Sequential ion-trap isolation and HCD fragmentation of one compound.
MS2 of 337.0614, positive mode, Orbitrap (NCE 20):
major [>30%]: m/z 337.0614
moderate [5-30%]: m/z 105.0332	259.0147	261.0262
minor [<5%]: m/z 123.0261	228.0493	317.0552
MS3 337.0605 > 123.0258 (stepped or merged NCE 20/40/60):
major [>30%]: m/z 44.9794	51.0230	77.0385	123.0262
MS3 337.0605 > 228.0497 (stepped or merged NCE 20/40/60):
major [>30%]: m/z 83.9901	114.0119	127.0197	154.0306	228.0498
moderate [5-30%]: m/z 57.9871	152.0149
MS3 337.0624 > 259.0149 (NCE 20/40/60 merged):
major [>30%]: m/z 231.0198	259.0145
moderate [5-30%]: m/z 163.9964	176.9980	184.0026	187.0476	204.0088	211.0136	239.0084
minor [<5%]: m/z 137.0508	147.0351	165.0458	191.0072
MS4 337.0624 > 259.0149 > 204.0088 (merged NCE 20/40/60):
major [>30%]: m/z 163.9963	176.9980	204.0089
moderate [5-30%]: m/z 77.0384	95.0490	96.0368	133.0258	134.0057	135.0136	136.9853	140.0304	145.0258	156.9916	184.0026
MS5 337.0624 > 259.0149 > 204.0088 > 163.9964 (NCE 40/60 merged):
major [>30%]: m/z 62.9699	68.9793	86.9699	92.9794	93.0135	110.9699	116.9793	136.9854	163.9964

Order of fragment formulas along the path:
C16H12F3N2OS+ -(C6H6)-> C10H6F3N2OS+ -(C2HNO)-> C8H5F3NS+ -(F2H2)-> C8H3FNS+
Q: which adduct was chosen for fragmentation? [M+H]+. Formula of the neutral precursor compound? C16H11F3N2OS. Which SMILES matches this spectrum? Cc1cc(C(F)(F)F)nc2sc(C(=O)c3ccccc3)c(N)c12.
